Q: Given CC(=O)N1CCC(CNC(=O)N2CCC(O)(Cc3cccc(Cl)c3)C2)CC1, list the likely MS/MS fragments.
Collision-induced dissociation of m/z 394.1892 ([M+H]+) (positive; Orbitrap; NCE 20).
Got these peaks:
212.0840/100% [C11H15ClNO+] 194.0733/58% [C11H13ClN+] 183.1131/31% [C9H15N2O2+] 394.1897/13% [C20H29ClN3O3+] 157.1337/9% [C8H17N2O+] 139.1231/3% [C8H15N2+] 177.0469/3% [C11H10Cl+] 376.1789/3% [C20H27ClN3O2+]
